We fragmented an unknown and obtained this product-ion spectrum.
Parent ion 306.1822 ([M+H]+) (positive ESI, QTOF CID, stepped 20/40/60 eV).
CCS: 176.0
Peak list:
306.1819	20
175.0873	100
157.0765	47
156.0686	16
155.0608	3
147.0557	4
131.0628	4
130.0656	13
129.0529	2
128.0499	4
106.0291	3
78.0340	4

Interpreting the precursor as [M+H]+ gives M = 306.1822 - 1.0073, i.e. 305.1749 Da.
Mass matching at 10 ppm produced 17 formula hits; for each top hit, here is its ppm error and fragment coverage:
C16H23N3O3 +3.2 ppm, 95%
C14H20FN7 -4.9 ppm, 44%
C9H20FN9O2 +8.3 ppm, 85%
C21H23NO -10.0 ppm, 12%
The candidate C16H23N3O3 wins on explained fragment intensity; error +3.2 ppm, RDBE 7.
Product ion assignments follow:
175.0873 C10H11N2O+, loss of C6H13NO2
157.0765 C10H9N2+, loss of C6H15NO3
156.0686 C10H8N2+, loss of C6H16NO3
147.0557 C8H7N2O+, loss of C8H17NO2
131.0628 C8H7N2+, loss of C8H17NO3
130.0656 C9H8N+, loss of C7H16N2O3
78.0340 C5H4N+, loss of C11H20N2O3
Substructure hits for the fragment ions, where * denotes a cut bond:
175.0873 *C(=O)c1cccnc1N1CCCC1
78.0340 *c1cccnc1*
Correct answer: OC(=O)C(CC(C)C)NC(=O)c1cccnc1N1CCCC1 with formula C16H23N3O3
